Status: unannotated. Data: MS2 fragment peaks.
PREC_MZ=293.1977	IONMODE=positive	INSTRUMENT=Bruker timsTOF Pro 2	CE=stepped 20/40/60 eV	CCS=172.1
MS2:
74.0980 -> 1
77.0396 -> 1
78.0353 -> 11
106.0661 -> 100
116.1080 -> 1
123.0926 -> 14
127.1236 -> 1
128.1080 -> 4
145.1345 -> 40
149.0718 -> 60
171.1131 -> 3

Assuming [M+H]+, what neutral mass results? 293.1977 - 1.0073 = 292.1904 Da.
10 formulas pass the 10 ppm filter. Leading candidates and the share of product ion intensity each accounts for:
C15H24N4O2 +1.7 ppm, 93%
C13H29N2O3P -4.0 ppm, 62%
C8H21FN10O +7.0 ppm, 32%
Going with C15H24N4O2 here - most fragments fit it, +1.7 ppm off, RDBE 6.
Explained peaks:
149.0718 C8H9N2O+, loss of C7H16N2O
145.1345 C7H17N2O+, loss of C8H8N2O
123.0926 C7H11N2+, loss of C8H14N2O2
106.0661 C7H8N+, loss of C8H17N3O2
78.0353 C5H4N+, loss of C10H21N3O2
Fragment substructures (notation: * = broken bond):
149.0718 *C(=O)NC(C)c1ccccn1
145.1345 *NCCC(=O)NC(C)CC
123.0926 *NC(C)c1ccccn1
106.0661 *C(C)c1ccccn1
The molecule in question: N-(butan-2-yl)-3-({[1-(pyridin-2-yl)ethyl]carbamoyl}amino)propanamide (C15H24N4O2), SMILES CCC(C)NC(=O)CCNC(=O)NC(C)c1ccccn1.
